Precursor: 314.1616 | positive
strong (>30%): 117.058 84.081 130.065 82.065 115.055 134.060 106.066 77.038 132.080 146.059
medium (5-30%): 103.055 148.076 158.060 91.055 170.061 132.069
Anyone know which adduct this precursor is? [M+H]+
Exact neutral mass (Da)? 313.1539
What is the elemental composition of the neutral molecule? C16H19N5O2
Assign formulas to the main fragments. 146.059 C9H8NO+; 134.060 C8H8NO+; 130.065 C9H8N+; 117.058 C8H7N+; 106.066 C7H8N+; 84.081 C5H10N+; 82.065 C5H8N+; 77.038 C6H5+
Characteristic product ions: 91.055 = benzyl/tropylium; 84.081 = tetrahydropyridinium (piperidine type); 77.038 = phenyl
Structure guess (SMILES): O=C(Nc1ccc2c(c1)CCO2)c1cn(C2CCNCC2)nn1
Structure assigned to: N-(2,3-dihydro-1-benzofuran-5-yl)-1-(piperidin-4-yl)-1H-1,2,3-triazole-4-carboxamide
MS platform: Bruker timsTOF Pro 2
Collision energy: 60 eV
Collision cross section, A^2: 191.8
